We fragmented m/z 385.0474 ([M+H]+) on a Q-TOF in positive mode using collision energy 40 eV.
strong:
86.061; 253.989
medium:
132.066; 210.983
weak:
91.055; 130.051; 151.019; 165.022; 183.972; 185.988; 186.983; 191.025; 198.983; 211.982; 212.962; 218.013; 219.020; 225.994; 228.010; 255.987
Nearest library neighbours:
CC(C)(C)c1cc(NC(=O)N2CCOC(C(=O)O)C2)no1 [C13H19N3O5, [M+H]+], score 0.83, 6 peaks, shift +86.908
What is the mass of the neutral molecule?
384.0392
Candidate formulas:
C12H18F5O2PS2 (-1.2 ppm), C27H9FS (-2.0 ppm), C15H14Cl2N4O4 (+2.4 ppm), C11H22Cl2O8S (-2.9 ppm), C13H14Cl2N8S (-9.9 ppm); 222 CHNOPSFCl formulas within 10 ppm
MolecularFormula:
C15H14Cl2N4O4
Fragment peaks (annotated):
253.989 C10H6Cl2N3O+, 210.983 C9H5Cl2N2+, 132.066 C5H10NO3+, 130.051 C5H8NO3+, 86.061 C4H8NO+
Fragment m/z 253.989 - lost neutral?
C5H9NO3
Proposed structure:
O=C(O)C1CN(C(=O)Nc2ccn(-c3ccc(Cl)cc3Cl)n2)CCO1
Exam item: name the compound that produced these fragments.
4-{[1-(2,4-dichlorophenyl)-1H-pyrazol-3-yl]carbamoyl}morpholine-2-carboxylic acid
